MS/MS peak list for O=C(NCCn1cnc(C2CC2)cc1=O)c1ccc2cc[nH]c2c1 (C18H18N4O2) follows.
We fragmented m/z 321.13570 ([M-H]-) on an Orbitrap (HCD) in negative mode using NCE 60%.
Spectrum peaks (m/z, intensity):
[{135.05568, 999} {155.06074, 754} {185.07112, 248} {141.04517, 205} {116.04998, 66} {65.03907, 46}]
